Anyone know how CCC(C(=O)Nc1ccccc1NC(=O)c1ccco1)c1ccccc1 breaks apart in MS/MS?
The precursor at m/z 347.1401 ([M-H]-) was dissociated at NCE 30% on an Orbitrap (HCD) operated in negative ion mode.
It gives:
S over 30% at m/z 201.0659.
M 5 to 30% at m/z 133.0400; 227.0454; 347.1393.
